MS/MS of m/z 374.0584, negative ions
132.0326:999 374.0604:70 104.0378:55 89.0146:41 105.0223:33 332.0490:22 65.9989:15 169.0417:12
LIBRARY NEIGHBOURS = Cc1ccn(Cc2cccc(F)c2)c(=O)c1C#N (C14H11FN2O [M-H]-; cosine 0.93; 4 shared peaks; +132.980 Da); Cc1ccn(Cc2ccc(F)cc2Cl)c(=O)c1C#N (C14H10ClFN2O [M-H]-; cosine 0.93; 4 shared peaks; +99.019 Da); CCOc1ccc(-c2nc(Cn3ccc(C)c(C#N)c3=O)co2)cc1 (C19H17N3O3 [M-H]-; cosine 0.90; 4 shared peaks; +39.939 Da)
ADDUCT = [M-H]-
CANDIDATE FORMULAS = C18H12F3N3OS (+1.0 ppm), C15H13N5O5S (+5.2 ppm), C20H10F5NO (-6.9 ppm), C17H14ClN3O5 (+9.3 ppm), C10H19F5NO4PS (-9.5 ppm); 153 CHNOPSFCl formulas within 10 ppm
FORMULA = C18H12F3N3OS
SMILES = Cc1ccn(Cc2csc(-c3ccc(C(F)(F)F)cc3)n2)c(=O)c1C#N
INSTRUMENT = Bruker timsTOF Pro 2
COLLISION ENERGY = 40 eV
CCS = 191.1
